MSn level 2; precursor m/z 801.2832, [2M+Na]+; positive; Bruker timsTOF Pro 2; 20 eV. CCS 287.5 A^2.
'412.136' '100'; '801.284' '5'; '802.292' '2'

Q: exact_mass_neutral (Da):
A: 389.1463
Q: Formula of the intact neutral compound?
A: C19H18F3N5O
